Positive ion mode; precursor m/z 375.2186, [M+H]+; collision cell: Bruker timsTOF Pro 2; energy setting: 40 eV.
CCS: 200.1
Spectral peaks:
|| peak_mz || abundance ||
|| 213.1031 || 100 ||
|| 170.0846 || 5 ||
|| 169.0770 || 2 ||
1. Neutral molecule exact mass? 374.2107
2. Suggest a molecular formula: C23H26N4O
3. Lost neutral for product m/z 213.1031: C10H14N2
4. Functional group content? amide, benzene ring, pyridine, piperidine, pyrazole
5. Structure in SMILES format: Cc1cc(C)cc(-n2nc(C(=O)N3CCC(c4ccncc4)CC3)cc2C)c1
